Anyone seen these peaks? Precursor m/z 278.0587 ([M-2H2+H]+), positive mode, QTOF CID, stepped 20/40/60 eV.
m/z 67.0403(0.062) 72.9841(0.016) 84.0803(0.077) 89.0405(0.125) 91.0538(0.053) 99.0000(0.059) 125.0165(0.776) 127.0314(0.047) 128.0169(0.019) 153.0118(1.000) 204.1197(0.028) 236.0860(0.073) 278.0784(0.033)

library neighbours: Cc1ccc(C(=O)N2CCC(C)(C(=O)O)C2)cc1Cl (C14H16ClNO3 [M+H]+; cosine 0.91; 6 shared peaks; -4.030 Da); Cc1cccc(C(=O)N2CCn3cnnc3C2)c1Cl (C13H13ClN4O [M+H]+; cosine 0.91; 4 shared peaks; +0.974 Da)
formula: C14H16ClNO3
fragments: 153.0118 C8H6ClO+, 127.0314 C7H8Cl+, 125.0165 C7H6Cl+, 91.0538 C7H7+, 89.0405 C7H5+, 84.0803 C5H10N+
smiles: Cc1ccc(C(=O)N2CCCC2(C)C(=O)O)cc1Cl
